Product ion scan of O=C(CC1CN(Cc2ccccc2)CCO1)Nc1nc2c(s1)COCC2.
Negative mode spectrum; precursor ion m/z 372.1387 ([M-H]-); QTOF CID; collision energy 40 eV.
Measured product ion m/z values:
<peaks>
<pt mz="125.017" intensity="100.0" assignment="C5H5N2S-"/>
<pt mz="342.129" intensity="36.4" assignment="C18H20N3O2S-"/>
<pt mz="150.997" intensity="6.0" assignment="C6H3N2OS-"/>
</peaks>
